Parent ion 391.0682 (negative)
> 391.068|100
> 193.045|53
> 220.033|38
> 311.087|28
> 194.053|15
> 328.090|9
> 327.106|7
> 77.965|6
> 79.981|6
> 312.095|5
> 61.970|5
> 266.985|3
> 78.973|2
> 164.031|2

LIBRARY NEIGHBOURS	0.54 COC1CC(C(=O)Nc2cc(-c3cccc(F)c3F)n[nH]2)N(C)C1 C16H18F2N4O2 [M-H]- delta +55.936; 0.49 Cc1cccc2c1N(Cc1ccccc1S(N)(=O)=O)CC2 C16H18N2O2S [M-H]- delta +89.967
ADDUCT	[M-H]-
CANDIDATE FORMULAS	C17H14F2N4O3S (0.0 ppm), C11H16N6O8S (+1.1 ppm), C20H19ClFO3P (+2.7 ppm), C10H21ClN4O8S (-3.5 ppm), C15H21Cl2F3O4 (-3.6 ppm); 100 CHNOPSFCl formulas within 5 ppm
FORMULA	C17H14F2N4O3S
GROUPS	amide, sulfonamide, benzene ring, pyrazole, aryl fluoride
SMILES	N(C(=O)c1ccc(CS(N)(=O)=O)cc1)c1cc(-c2cc(F)cc(F)c2)[nH]n1
INSTRUMENT	Orbitrap ID-X
COLLISION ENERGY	NCE 20/45/60 merged
